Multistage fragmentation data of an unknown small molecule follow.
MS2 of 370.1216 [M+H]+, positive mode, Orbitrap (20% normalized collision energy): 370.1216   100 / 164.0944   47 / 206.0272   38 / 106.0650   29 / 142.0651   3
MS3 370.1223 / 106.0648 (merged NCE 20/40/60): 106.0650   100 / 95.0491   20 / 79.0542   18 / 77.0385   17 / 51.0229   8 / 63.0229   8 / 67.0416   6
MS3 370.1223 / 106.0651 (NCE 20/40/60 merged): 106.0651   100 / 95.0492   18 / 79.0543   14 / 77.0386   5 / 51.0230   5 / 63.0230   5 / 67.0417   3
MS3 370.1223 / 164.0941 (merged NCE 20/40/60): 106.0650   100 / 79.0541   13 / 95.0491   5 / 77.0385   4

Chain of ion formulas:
C19H20N3O3S+, minus C12H12N2O3S gives C7H8N+
C19H20N3O3S+, minus C12H12N2O3S gives C7H8N+
C19H20N3O3S+, minus C10H8NO2S gives C9H12N2O+
{"formula": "C19H19N3O3S", "smiles": "CNC(=O)Cc1ccc(NS(=O)(=O)c2c(C)ccc3cccnc23)cc1"}
